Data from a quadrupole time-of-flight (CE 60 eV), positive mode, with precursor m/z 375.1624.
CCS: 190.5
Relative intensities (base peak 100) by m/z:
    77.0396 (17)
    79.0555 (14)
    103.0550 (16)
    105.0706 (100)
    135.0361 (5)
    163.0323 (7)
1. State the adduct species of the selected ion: [M+H]+
2. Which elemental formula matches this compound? C22H19FN4O
3. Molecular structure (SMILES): Cc1ccccc1CN(Cc1cccnc1)C(=O)c1cc(F)cc2[nH]cnc12
